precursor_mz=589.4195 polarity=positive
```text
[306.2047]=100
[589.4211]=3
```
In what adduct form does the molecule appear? [2M+Na]+. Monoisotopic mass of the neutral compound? 283.2147. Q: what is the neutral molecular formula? C16H29NO3. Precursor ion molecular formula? C32H58N2NaO6+. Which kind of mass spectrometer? Bruker timsTOF Pro 2. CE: stepped 20/40/60 eV. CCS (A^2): 240.9.
